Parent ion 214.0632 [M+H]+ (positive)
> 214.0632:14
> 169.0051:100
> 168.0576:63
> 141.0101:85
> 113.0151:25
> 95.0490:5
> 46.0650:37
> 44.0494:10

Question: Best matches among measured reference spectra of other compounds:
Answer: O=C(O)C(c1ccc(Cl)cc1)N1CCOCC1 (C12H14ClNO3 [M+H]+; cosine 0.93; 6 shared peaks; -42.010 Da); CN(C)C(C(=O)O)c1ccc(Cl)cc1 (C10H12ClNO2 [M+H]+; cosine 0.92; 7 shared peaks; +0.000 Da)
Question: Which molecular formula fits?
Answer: C10H12ClNO2
Question: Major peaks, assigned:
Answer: 169.0051 C8H6ClO2+, 168.0576 C9H11ClN+, 141.0101 C7H6ClO+, 113.0151 C6H6Cl+, 46.0650 C2H8N+, 44.0494 C2H6N+
Question: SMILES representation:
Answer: CN(C)C(C(=O)O)c1ccccc1Cl
Question: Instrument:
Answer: Orbitrap ID-X
Question: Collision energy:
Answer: 30% (normalized)
